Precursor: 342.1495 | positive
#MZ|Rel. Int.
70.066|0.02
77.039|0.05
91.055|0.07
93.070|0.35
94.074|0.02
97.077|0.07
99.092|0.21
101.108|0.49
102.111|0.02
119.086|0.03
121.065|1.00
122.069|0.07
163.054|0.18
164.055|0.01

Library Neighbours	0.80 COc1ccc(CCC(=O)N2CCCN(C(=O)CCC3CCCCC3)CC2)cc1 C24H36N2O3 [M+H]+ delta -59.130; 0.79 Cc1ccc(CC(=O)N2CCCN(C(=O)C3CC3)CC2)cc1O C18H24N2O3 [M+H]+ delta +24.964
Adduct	[M+H]+
Formula	C15H23N3O4S
Diagnostic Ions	91.055 = benzyl/tropylium; 77.039 = phenyl
Smiles	Cc1ccc(C(CC(=O)O)NS(=O)(=O)N2CCN(C)CC2)cc1
Instrument	Bruker timsTOF Pro 2
Collision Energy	40 eV
Ccs	180.2
